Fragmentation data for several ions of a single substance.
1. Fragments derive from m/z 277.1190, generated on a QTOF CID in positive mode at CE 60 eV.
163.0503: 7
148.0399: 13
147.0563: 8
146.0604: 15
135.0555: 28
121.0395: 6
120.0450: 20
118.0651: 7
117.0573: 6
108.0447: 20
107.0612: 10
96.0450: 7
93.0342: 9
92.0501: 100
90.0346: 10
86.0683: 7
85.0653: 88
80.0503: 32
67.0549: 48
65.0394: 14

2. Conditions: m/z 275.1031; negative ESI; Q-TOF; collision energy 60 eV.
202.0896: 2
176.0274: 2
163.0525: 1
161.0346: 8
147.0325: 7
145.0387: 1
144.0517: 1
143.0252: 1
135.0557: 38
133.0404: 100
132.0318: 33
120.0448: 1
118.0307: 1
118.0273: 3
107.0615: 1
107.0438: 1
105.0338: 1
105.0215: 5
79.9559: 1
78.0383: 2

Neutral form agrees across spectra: 276.1117 from 277.1190 as [M+H]+, 276.1104 from 275.1031 as [M-H]-.
Formula: C14H16N2O4
Fragments: from the [M-H]- precursor, 161.0346 C8H5N2O2-, 147.0325 C8H5NO2-, 135.0557 C7H7N2O-, 133.0404 C7H5N2O-
Smiles: O=C1COc2c(cccc2NC(=O)C2CCCCO2)N1
Name: N-(3-oxo-3,4-dihydro-2H-1,4-benzoxazin-8-yl)oxane-2-carboxamide
